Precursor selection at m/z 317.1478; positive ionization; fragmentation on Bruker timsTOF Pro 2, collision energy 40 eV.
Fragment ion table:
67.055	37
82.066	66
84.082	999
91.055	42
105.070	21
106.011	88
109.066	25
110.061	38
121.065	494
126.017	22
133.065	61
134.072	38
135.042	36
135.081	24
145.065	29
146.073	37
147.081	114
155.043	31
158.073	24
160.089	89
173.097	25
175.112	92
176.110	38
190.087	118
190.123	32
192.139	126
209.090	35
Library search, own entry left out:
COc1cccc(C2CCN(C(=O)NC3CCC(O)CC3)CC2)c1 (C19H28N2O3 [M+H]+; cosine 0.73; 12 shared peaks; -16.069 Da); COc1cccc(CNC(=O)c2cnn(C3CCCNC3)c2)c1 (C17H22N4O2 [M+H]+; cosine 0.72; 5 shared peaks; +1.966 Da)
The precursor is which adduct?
[M+H]+
Possible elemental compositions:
C15H19F3N2O2 (+2.1 ppm), C9H22ClFN6O3 (-6.6 ppm), C10H26ClN4O3P (-8.2 ppm); 43 CHNOPSFCl formulas within 10 ppm
Elemental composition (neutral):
C15H19F3N2O2
MS2 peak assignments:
190.087 C11H12NO2+, 121.065 C8H9O+, 84.082 C5H10N+
SMILES:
COc1ccc(C2CCN(C(=O)NCC(F)(F)F)CC2)cc1
